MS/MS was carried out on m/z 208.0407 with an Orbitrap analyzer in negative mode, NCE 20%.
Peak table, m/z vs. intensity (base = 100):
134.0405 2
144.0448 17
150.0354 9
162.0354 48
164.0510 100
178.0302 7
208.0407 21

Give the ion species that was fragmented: [M-H]-. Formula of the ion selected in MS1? C10H7FNO3-. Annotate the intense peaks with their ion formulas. 178.0302 C9H5FNO2-, 164.0510 C9H7FNO-, 162.0354 C9H5FNO-, 150.0354 C8H5FNO-, 144.0448 C9H6NO-. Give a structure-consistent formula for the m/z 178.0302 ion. C9H5FNO2-. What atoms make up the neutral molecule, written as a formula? C10H8FNO3. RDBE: 7. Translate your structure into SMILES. O=C1CCc2cc(C(=O)O)c(F)cc2N1. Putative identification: 7-fluoro-2-oxo-1,2,3,4-tetrahydroquinoline-6-carboxylic acid.
